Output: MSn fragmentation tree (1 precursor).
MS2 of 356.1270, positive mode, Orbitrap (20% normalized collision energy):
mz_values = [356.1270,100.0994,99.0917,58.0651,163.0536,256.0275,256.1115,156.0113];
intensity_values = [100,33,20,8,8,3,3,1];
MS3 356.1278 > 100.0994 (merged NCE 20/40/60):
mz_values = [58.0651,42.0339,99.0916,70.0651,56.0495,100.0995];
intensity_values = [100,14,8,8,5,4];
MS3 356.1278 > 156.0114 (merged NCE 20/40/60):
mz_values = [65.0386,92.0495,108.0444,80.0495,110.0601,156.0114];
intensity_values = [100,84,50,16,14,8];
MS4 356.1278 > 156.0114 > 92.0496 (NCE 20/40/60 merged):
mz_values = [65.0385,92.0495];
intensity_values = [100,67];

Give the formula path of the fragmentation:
C15H22N3O5S+ -(C10H10NO5S)-> C5H12N2+
C15H22N3O5S+ -(C9H16N2O3)-> C6H6NO2S+ -(O2S)-> C6H6N+
What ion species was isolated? [M+H]+. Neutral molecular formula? C15H21N3O5S. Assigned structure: c1(S(=O)(=O)N2CCN(C)CC2)ccc(NC(=O)CCC(=O)O)cc1.
